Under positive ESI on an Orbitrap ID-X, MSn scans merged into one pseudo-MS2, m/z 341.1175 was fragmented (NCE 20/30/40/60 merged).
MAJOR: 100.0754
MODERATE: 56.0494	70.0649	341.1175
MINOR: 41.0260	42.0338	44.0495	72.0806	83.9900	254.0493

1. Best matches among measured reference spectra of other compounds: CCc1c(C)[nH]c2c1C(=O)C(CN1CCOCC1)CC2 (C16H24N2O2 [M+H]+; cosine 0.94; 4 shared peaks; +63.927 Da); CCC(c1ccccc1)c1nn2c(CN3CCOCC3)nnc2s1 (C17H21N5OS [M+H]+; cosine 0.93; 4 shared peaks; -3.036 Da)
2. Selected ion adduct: [M+H]+
3. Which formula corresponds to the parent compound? C16H16N6OS
4. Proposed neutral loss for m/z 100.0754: C11H7N5S
5. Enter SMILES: n1nc(CN2CCOCC2)n2nc(-c3c[nH]c4ccccc34)sc12
